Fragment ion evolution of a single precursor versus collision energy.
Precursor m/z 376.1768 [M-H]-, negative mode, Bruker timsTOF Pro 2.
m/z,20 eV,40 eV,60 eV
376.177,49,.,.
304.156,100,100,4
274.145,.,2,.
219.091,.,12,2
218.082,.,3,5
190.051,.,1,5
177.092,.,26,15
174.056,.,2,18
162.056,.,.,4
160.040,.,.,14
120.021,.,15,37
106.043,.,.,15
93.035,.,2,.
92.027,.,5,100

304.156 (C17H22NO4-) is most intense at low collision energy but is overtaken by 92.027 (C6H4O-) at high collision energy.
1. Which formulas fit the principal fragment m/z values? 304.156 C17H22NO4-; 219.091 C12H13NO3-; 177.092 C11H13O2-; 174.056 C10H8NO2-; 160.040 C9H6NO2-; 120.021 C7H4O2-; 106.043 C7H6O-; 92.027 C6H4O-
2. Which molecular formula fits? C20H27NO6
3. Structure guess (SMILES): O=C(O)CCN(C(=O)c1ccc(OCC2CCCO2)cc1)C1CCOCC1
4. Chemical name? 3-[N-(oxan-4-yl)-1-{4-[(oxolan-2-yl)methoxy]phenyl}formamido]propanoic acid
